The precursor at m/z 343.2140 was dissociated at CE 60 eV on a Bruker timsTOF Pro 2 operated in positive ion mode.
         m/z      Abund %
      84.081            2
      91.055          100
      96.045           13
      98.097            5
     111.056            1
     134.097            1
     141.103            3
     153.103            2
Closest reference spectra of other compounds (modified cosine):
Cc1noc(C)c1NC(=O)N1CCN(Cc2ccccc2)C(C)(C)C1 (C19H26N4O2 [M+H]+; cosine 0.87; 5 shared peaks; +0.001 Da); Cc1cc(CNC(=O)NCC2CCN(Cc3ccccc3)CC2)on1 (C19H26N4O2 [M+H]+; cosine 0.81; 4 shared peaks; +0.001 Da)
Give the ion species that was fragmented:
[M+H]+
Identify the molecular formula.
C19H26N4O2
Which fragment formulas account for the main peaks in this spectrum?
98.097 C6H12N+; 96.045 C5H6NO+; 91.055 C7H7+
Molecular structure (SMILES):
Cc1cc(CNC(=O)N2CCN(Cc3ccccc3)C(C)(C)C2)on1
